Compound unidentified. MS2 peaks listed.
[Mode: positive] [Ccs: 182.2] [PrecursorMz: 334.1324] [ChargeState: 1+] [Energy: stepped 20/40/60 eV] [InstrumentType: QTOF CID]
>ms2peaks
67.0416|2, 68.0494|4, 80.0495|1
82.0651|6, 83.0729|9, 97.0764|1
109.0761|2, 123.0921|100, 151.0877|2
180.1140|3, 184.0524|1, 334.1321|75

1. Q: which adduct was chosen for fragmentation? [M+H]+
2. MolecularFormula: C17H20ClN3O2
3. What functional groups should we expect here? amide; benzene ring; pyrazole; aryl chloride
4. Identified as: 1-[3-(2-chlorophenoxy)azetidin-1-yl]-2-(3,5-dimethyl-1H-pyrazol-4-yl)propan-1-one
5. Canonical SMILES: Cc1n[nH]c(C)c1C(C)C(=O)N1CC(Oc2ccccc2Cl)C1
